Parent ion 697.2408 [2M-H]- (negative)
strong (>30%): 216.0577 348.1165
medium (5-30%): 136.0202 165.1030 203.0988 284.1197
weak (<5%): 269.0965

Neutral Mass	349.1238
Formula	C17H17F2N3O3
Smiles	C1(C(=O)O)CCN(C(=O)c2cn(C)nc2-c2ccc(F)cc2F)CC1
Instrument	Bruker timsTOF Pro 2
Collision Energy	60 eV
Ccs	250.3
